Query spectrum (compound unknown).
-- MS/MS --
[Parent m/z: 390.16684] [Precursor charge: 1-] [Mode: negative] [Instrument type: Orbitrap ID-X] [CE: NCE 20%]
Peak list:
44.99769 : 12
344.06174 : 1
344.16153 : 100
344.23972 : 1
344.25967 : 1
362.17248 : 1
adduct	[M+HCOO]-
formula	C18H23N3O4
smiles	C1(=O)NC(CC)(CC)C(=O)N1CC(=O)N1CCc2ccc(O)cc2C1
